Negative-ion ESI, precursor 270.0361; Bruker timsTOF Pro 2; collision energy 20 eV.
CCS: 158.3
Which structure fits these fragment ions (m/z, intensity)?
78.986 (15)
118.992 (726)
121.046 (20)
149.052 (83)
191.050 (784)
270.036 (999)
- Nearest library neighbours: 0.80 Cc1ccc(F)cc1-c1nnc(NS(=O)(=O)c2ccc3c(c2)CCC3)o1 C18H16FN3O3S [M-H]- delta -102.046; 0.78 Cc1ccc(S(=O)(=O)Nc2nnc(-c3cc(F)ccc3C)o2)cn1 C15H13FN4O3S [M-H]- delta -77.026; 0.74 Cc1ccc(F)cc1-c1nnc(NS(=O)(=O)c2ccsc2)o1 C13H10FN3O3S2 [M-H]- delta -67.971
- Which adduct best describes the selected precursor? [M-H]-
- Neutral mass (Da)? 271.0427
- Neutral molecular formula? C10H10FN3O3S
- Contained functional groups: sulfonamide; benzene ring; aryl fluoride
- Name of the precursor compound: N-[5-(5-fluoro-2-methylphenyl)-1,3,4-oxadiazol-2-yl]methanesulfonamide
- Molecular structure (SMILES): Cc1ccc(F)cc1-c1nnc(NS(C)(=O)=O)o1
